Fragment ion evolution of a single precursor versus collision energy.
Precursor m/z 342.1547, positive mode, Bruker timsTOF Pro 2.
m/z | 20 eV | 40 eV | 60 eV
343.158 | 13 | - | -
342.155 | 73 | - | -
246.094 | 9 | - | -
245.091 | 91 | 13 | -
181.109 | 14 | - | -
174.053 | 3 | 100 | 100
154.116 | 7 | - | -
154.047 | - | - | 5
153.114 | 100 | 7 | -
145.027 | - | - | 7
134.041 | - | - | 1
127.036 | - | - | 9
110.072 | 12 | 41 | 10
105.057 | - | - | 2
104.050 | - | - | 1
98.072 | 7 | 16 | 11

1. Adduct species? [M+H]+
2. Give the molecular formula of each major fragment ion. 245.091 C11H12F3N2O+, 181.109 C8H13N4O+, 174.053 C8H7F3N+, 98.072 C4H8N3+
3. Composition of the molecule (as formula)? C15H18F3N5O
4. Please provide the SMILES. c1(C(F)(F)F)cccc(NC(=O)CN(C)Cc2nnc(C)n2C)c1
5. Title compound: 2-{[(4,5-dimethyl-4H-1,2,4-triazol-3-yl)methyl](methyl)amino}-N-[3-(trifluoromethyl)phenyl]acetamide
